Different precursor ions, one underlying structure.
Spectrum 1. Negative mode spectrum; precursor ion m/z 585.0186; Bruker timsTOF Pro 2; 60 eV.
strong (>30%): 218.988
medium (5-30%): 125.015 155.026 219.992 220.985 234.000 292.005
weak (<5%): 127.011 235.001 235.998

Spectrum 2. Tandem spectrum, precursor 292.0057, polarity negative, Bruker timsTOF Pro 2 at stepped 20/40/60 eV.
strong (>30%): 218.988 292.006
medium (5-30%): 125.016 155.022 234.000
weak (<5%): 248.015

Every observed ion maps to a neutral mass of 293.0129 from 585.0186 as [2M-H]-, 293.0130 from 292.0057 as [M-H]-.
Assigned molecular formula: C10H12ClNO5S. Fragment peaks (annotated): from the [2M-H]- precursor, 292.005 C10H11ClNO5S-, 234.000 C8H9ClNO3S-, 218.988 C8H8ClO3S-, 155.026 C8H8ClO-. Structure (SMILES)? COc1cc(C)c(S(=O)(=O)NCC(=O)O)cc1Cl. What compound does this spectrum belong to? 2-(5-chloro-4-methoxy-2-methylbenzenesulfonamido)acetic acid.
